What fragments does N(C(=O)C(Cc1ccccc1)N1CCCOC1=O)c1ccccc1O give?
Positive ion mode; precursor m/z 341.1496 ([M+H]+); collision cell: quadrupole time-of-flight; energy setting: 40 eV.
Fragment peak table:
91.054	71
105.070	342
117.058	58
118.065	76
120.045	60
128.062	59
130.066	239
132.081	999
134.097	97
160.113	424
178.123	49
212.108	52
Collision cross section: 176.4
